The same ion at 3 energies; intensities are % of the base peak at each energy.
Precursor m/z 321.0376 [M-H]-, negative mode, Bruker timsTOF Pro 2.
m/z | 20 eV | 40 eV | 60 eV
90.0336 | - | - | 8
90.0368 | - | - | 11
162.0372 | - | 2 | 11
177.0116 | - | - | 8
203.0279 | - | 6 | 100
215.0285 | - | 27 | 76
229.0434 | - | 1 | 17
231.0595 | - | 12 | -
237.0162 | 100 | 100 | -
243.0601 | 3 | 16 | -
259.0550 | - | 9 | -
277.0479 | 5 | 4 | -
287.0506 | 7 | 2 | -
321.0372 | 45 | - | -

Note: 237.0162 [C10H9N2OS2-] is the top peak at low CE, replaced by 203.0279 [C10H7N2OS-] once the energy is high.
fragments: 237.0162 C10H9N2OS2-, 203.0279 C10H7N2OS-
formula: C14H14N2O3S2
smiles: O=C1OCCC1Sc1nc2sc3c(c2c(=O)[nH]1)CCCC3
